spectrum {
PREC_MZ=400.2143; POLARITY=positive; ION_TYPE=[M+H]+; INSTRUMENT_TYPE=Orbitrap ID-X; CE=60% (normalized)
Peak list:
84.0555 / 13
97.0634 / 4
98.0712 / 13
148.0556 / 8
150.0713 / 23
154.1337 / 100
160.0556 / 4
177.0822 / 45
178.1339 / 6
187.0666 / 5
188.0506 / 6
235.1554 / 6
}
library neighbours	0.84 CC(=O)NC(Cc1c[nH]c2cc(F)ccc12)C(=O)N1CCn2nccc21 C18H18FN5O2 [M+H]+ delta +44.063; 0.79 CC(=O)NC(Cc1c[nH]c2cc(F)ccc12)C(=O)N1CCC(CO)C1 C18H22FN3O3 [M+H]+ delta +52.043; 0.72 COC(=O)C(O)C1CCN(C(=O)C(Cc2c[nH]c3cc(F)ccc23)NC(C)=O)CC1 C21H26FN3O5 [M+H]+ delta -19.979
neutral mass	399.2071
formula	C21H26FN5O2
fragments	235.1554 C12H19N4O+; 188.0506 C11H7FNO+; 177.0822 C10H10FN2+; 154.1337 C8H16N3+; 150.0713 C9H9FN+; 148.0556 C9H7FN+; 98.0712 C4H8N3+; 84.0555 C3H6N3+
smiles	CC(=O)NC(Cc1c[nH]c2cc(F)ccc12)C(=O)Nc1cc(CC(C)(C)C)[nH]n1
